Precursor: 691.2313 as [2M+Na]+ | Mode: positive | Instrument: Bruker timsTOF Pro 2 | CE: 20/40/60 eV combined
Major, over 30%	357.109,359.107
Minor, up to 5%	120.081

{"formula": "C16H19ClN4O2", "smiles": "CCN(C)C(=O)C(C)NC(=O)c1c[nH]nc1-c1ccccc1Cl", "name": "2-{[3-(2-chlorophenyl)-1H-pyrazol-4-yl]formamido}-N-ethyl-N-methylpropanamide"}
